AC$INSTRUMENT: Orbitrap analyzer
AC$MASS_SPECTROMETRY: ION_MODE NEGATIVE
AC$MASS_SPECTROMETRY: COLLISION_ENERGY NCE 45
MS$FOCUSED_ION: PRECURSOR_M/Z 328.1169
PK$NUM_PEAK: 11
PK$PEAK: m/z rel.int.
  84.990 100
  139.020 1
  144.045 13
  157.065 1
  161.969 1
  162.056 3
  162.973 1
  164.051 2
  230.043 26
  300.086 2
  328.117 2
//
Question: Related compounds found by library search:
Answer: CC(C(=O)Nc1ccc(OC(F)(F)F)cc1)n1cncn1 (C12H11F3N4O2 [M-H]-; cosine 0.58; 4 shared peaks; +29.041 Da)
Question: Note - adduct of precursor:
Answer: [M-H]-
Question: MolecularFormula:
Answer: C16H18F3NO3
Question: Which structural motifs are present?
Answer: amide; benzene ring; trifluoromethyl
Question: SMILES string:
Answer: O=C(NC1CCC12CCOCC2)c1cccc(OC(F)(F)F)c1
